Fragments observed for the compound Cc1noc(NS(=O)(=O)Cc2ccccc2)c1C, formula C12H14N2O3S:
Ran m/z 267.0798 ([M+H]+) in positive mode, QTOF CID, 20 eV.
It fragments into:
HIGH, over 30%: [91.055 [C7H7+]]
MID, 5 to 30%: [146.097	175.124	203.119]
LOW, up to 5%: [106.066	117.071	134.097	143.086	144.082	158.097	162.092]
CCS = 157.5
